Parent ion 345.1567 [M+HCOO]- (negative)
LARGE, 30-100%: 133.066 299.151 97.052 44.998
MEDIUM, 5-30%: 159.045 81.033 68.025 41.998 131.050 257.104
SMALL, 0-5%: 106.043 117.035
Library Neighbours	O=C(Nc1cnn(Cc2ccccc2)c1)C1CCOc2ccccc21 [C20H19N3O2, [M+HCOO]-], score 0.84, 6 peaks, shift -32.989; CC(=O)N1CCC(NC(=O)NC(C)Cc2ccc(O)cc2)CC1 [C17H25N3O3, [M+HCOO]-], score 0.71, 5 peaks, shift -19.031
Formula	C16H20N4O2
Neutral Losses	CH2O2 (formic acid from the adduct) to 299.151
Name	N-{[4-(propan-2-yl)-4H-1,2,4-triazol-3-yl]methyl}-3,4-dihydro-2H-1-benzopyran-4-carboxamide
Smiles	CC(C)n1cnnc1CNC(=O)C1CCOc2ccccc21
Instrument	Orbitrap ID-X, MSn scans merged into one pseudo-MS2
Collision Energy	NCE 15/20/40/60 merged
